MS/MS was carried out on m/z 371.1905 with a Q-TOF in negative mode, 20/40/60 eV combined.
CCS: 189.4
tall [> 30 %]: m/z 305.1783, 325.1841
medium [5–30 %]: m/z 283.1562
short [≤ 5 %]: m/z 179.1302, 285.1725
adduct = [M+HCOO]-
neutral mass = 326.1918
formula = C16H24F2N4O
precursor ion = C17H25F2N4O3-
neutral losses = CH2O2 (formic acid from the adduct) to 325.1841
groups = amide; piperidine; pyrazole
smiles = Cn1nccc1N1CCCC(NC(=O)C2CCCC(F)(F)C2)C1
